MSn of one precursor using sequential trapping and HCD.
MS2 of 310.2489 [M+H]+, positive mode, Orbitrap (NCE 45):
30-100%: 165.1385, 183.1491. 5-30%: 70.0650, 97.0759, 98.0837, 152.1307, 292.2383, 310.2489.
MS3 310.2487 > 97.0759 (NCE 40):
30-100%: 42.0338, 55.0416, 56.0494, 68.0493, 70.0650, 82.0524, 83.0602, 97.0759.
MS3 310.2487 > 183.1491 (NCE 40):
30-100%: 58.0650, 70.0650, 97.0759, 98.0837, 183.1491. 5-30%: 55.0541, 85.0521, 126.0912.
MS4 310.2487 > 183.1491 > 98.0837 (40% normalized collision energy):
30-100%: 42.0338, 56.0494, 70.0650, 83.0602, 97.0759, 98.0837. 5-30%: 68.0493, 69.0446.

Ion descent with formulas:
C17H32N3O2+ -(C12H23NO2)-> C5H9N2+
C17H32N3O2+ -(C7H13NO)-> C10H19N2O+ -(C5H9O)-> C5H10N2+
Formula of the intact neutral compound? C17H31N3O2. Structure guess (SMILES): OC(CN1CCN(CC(=O)N2CCCCCC2)CC1)C1CC1.
